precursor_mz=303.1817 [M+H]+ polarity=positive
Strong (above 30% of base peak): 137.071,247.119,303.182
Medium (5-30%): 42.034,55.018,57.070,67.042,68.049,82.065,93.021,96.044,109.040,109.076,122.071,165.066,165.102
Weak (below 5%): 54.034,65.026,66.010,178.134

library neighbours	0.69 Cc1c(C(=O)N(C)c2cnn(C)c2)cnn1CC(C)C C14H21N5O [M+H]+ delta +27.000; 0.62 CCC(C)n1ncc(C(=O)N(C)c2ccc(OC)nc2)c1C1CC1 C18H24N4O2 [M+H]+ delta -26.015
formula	C16H22N4O2
smiles	COc1ccc(N(C)C(=O)c2cc(C(C)(C)C)nn2C)cn1
instrument	Orbitrap ID-X, MSn scans merged into one pseudo-MS2
collision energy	merged NCE 20/40/45/60
